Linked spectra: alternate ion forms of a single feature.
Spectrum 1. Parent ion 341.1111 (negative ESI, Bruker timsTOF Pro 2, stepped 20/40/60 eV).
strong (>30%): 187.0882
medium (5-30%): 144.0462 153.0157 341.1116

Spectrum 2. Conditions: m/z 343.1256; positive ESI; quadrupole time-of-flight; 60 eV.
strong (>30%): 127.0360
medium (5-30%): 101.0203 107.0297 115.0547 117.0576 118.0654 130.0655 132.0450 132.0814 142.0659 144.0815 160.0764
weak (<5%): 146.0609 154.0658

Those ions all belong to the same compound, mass 342.1184 from 341.1111 as [M-H]-; 342.1183 from 343.1256 as [M+H]+.
1. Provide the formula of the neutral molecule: C19H16F2N2O2
2. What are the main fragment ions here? from the [M+H]+ precursor, 130.0655 C9H8N+; 127.0360 C7H5F2+; 118.0654 C8H8N+; 117.0576 C8H7N+; 115.0547 C9H7+
3. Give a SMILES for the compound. O=C(Cc1cc(F)ccc1F)N1CCC2(C1)C(=O)Nc1ccccc12
